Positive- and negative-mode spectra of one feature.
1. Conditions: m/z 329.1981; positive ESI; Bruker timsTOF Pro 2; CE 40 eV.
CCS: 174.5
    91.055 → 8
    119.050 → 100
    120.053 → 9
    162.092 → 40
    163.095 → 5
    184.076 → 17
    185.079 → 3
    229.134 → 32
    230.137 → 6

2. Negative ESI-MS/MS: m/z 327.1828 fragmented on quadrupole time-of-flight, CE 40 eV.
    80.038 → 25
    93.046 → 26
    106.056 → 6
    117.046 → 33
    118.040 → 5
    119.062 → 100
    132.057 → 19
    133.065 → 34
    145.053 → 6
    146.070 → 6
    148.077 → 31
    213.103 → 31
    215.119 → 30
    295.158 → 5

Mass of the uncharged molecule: 328.1908 from 329.1981 as [M+H]+, 328.1901 from 327.1828 as [M-H]-.
1. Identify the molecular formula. C18H24N4O2
2. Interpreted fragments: from the [M-H]- precursor, 213.103 C13H13N2O-; 148.077 C9H10NO-; 133.065 C9H9O-; 119.062 C7H7N2-; 117.046 C7H5N2-
3. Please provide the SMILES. COC1CC(c2ncc[nH]2)N(Cc2cccc(C(=O)N(C)C)c2)C1
